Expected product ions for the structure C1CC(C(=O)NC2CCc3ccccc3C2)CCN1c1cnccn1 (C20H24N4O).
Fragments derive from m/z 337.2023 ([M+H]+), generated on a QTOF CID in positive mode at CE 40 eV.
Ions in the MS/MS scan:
strong (>30%): 108.056 131.086 162.103 190.098
medium (5-30%): 81.045 82.066 91.055 134.072 172.089 240.138 337.202
weak (<5%): 145.076 162.067
Ion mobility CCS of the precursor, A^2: 181.4
